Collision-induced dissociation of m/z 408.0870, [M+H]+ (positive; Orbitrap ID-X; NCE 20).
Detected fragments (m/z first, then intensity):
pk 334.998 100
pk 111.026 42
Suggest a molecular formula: C18H21N3O2S3
Structure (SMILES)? c1(SCC(=O)N(CC)CC)nc2ccsc2c(=O)n1CCc1cccs1
